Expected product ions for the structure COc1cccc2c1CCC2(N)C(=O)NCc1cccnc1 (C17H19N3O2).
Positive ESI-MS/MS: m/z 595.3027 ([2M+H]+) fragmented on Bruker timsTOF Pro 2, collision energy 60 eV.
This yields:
| m/z | rel. int. |
|---|---|
| 92.0507 | 2 |
| 109.0772 | 7 |
| 115.0558 | 2 |
| 119.0852 | 2 |
| 135.0550 | 14 |
| 145.0645 | 9 |
| 147.0804 | 17 |
| 173.0586 | 7 |
| 236.1089 | 5 |
| 253.1326 | 19 |
| 263.1195 | 6 |
| 281.1295 | 100 |
CCS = 234.3
